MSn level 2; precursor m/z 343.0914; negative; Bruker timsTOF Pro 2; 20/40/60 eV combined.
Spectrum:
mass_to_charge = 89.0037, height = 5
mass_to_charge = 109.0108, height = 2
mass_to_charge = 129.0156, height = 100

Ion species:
[M+HCOO]-
Neutral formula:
C14H13F3N2O2
Connectivity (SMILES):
OC(CNc1ccc(F)cn1)COc1ccc(F)c(F)c1
